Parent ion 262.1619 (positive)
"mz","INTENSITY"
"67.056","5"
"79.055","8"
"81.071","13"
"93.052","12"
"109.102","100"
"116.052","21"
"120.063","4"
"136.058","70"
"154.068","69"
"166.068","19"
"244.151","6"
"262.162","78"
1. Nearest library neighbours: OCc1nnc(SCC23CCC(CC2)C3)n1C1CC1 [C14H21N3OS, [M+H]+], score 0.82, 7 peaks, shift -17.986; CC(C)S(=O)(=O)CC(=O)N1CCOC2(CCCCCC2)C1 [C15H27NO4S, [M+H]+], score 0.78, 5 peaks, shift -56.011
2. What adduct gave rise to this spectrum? [M+H-H2O]+
3. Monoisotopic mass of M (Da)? 279.1646
4. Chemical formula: C13H23F2NO3
5. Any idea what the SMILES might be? CC(C)(O)C(F)(F)C(=O)NCC1(O)CCCCCC1
6. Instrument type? Bruker timsTOF Pro 2
7. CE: 20/40/60 eV combined
8. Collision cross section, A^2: 156.1
